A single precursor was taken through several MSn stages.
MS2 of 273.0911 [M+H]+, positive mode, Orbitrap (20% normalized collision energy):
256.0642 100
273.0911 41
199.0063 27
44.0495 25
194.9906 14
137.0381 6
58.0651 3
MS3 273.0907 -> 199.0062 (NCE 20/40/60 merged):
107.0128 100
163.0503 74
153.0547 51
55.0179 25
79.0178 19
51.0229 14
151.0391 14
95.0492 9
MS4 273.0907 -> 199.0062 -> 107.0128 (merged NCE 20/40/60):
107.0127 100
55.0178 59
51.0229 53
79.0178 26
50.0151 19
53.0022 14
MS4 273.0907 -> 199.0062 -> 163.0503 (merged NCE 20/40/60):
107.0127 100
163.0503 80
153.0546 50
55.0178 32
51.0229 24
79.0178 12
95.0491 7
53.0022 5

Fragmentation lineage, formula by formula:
C11H17N2O4S+ -(C3H10N2)-> C8H7O4S+ -(C2H4O2S)-> C6H3O2+
Formula	C11H16N2O4S
Smiles	CN(CCN)S(=O)(=O)c1ccc2c(c1)OCCO2
